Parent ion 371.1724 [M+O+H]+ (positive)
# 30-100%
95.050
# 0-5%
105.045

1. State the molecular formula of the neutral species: C19H22N4O3
2. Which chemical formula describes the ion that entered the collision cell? C19H23N4O4+
3. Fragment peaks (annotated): 105.045 C6H5N2+, 95.050 C6H7O+
4. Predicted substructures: methoxy, tertiary amine, pyridine, piperidine, furan
5. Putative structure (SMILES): COC1(c2nc(-c3ccccn3)no2)CCN(Cc2ccc(C)o2)CC1
6. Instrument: Bruker timsTOF Pro 2
7. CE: 60 eV
8. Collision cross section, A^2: 191.3
